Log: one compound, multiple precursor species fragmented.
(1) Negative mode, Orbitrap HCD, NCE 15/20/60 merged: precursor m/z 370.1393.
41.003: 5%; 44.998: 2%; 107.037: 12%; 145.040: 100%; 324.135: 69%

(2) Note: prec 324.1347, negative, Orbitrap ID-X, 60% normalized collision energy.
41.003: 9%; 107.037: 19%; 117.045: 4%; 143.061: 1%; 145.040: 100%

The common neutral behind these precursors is 325.1411 from 370.1393 as [M+HCOO]-, 325.1420 from 324.1347 as [M-H]-.
Question: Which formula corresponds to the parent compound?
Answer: C18H19N3O3
Question: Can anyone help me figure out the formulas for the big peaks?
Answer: from the [M-H]- precursor, 145.040 C8H5N2O-; 117.045 C7H5N2-; 107.037 C6H5NO-; 41.003 C2HO-
Question: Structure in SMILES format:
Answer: CCOc1ccc(NC(=O)CC2Nc3ccccc3NC2=O)cc1
